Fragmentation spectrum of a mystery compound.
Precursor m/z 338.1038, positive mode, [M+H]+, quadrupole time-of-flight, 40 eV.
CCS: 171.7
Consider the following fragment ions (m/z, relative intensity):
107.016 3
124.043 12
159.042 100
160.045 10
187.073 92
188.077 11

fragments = 187.073 C10H10F3+, 124.043 C3H10NO2S+
formula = C14H18F3NO3S
rdbe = 5
groups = amide; benzene ring; trifluoromethyl
smiles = CC(C)(C(=O)NCCS(C)(=O)=O)c1cccc(C(F)(F)F)c1
